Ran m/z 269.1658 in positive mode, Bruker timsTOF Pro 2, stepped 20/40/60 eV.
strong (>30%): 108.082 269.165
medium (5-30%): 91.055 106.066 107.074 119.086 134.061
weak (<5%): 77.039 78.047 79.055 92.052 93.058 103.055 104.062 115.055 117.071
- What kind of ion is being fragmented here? [M+H]+
- What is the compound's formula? C17H20N2O
- Structure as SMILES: CCc1ccc(CNC(=O)Cc2ccncc2C)cc1
